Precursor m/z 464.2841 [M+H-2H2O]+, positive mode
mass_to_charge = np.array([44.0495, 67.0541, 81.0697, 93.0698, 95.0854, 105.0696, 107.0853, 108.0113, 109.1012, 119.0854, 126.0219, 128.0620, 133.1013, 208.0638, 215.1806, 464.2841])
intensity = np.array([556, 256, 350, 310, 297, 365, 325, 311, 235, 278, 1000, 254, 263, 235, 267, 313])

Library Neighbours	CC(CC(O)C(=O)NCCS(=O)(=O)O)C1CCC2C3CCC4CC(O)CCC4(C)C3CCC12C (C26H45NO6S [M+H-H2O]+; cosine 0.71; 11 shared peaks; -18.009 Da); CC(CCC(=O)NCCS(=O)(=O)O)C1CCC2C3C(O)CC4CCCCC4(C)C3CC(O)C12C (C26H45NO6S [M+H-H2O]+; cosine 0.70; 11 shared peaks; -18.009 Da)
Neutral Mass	499.2968
Formula	C26H45NO6S
Precursor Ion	C26H42NO4S+
Fragments	126.0219 C2H8NO3S+, 105.0696 C8H9+, 44.0495 C2H6N+
Class	Bile acids, alcohols and derivatives
Smiles	CC(CCC(=O)NCCS(=O)(=O)O)C1CCC2C3CCC4CC(O)CCC4(C)C3CC(O)C12C
Name	Taurodeoxycholic acid
Instrument	Orbitrap ID-X, MSn scans merged into one pseudo-MS2
Collision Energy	stepped or merged NCE 20/30/40/60
